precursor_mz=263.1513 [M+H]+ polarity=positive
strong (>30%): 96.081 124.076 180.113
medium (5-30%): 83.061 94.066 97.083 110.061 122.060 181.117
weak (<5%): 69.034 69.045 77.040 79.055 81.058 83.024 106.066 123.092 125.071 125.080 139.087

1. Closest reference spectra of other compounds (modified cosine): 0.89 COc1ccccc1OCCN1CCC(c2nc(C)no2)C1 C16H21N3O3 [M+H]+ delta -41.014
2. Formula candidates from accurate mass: C12H23ClN2O2 (-3.0 ppm), C13H18N4O2 (+4.0 ppm), C13H26OS2 (+5.8 ppm), C8H19ClN8 (+7.3 ppm); 10 CHNOPSFCl formulas within 10 ppm
3. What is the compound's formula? C13H18N4O2
4. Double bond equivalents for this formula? 7
5. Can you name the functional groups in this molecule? tertiary amine; pyrrolidine
6. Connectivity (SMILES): Cc1noc(C2CCN(C(C)c3ncc(C)o3)C2)n1
7. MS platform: Bruker timsTOF Pro 2
8. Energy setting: 40 eV
